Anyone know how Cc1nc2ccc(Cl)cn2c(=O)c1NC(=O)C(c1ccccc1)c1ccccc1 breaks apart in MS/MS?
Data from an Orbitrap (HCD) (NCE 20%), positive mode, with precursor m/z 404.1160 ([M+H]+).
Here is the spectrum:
m/z	167.0369	167.0854	210.0427	386.1051	404.1154
int	0.02	0.60	1.00	0.09	0.71
assignment	C8H8ClN2+	C13H11+	C9H9ClN3O+	C23H17ClN3O+	C23H19ClN3O2+
